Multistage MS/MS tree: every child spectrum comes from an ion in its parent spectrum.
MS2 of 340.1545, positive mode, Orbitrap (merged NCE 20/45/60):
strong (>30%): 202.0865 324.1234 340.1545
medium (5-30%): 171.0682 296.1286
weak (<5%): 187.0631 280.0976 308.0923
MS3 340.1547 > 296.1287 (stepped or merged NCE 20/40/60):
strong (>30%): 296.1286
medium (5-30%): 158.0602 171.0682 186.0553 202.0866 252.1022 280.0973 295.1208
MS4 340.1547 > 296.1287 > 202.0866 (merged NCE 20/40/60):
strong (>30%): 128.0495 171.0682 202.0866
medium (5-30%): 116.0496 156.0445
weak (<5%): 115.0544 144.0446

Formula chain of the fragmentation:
C20H22NO4+ -(C2H4O)-> C18H18NO3+ -(C6H6O)-> C12H12NO2+
adduct: [M+H]+
formula: C20H21NO4
class: Isoquinolines and derivatives / Benzylisoquinolines
smiles: O(C)c1ccc(Cc2nccc3cc(OC)c(OC)cc23)cc1OC
name: papaverine
